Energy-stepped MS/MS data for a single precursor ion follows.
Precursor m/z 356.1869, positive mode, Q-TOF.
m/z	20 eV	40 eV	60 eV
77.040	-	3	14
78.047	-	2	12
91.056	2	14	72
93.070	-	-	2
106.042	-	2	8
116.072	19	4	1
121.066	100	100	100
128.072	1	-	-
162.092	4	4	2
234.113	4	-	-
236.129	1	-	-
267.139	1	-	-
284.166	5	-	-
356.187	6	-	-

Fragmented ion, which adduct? [M+H]+. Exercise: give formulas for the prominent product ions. 121.066 C8H9O+; 116.072 C5H10NO2+; 91.056 C7H7+; 78.047 C6H6+; 77.040 C6H5+. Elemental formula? C21H25NO4. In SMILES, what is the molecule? COc1cccc(COC(C)C(=O)N2CCOc3ccc(C)cc3C2)c1.
